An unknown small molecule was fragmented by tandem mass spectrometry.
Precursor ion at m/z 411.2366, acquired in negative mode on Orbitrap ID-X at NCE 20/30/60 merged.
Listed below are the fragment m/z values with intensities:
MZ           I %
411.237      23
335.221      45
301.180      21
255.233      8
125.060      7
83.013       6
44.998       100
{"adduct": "[M+HCOO]-", "formula": "C21H34O5", "smiles": "CC12CCC(O)CC1CCC1C2C(O)CC2(C)C1CCC2(O)C(=O)CO", "name": "Allotetrahydrocortisol"}
